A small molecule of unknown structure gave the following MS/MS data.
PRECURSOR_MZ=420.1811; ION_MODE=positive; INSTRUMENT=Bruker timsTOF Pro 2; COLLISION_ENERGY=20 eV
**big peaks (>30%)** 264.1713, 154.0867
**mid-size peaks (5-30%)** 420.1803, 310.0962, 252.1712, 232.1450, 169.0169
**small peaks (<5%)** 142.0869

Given [M+H]+, one obtains M = 420.1811 - 1.0073 = 419.1738 Da.
Of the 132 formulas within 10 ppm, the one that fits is C20H26ClN5O3 (+3.4 ppm, RDBE 10).
Diagnostic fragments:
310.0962 C14H17ClN3O3+, loss of C6H10N2
264.1713 C14H22N3O2+, loss of C6H5ClN2O
252.1712 C13H22N3O2+, loss of C7H5ClN2O
232.1450 C13H18N3O+, loss of C7H9ClN2O2
169.0169 C7H6ClN2O+, loss of C13H21N3O2
154.0867 C8H12NO2+, loss of C12H15ClN4O
Fragment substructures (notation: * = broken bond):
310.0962 *C1C(CNC(=O)c2cc(Cl)ccn2)CC(=O)N1CCOC
264.1713 *CC1CC(=O)N(CCOC)C1c1cnn(C(C)C)c1
252.1712 *C1CC(=O)N(CCOC)C1c1cnn(C(C)C)c1
232.1450 *CCN1C(=O)CC(C*)C1c1cnn(C(C)C)c1
Everything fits COCCN1C(=O)CC(CNC(=O)c2cc(Cl)ccn2)C1c1cnn(C(C)C)c1, a C20H26ClN5O3 molecule.
